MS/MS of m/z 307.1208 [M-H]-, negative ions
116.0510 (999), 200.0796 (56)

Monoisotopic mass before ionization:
308.1273
Proposed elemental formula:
C17H16N4O2
Best-matching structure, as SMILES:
Cc1cc(C(=O)NCc2ccc(O)nc2)nn1-c1ccccc1
Instrument:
Bruker timsTOF Pro 2
CE:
40 eV
Collision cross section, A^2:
177.0
